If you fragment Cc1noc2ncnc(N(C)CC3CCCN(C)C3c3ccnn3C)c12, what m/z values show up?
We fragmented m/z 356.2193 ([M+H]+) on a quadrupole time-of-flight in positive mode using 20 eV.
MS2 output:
S [30-100%] | 177.0774 [C8H9N4O+] 192.1500 [C11H18N3+] 356.2199 [C18H26N7O+]
M [5-30%] | 110.0968 [C7H12N+] 135.0922 [C8H11N2+] 325.1778 [C17H21N6O+]
W [0-5%] | 161.1077 [C10H13N2+]
Collision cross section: 184.9
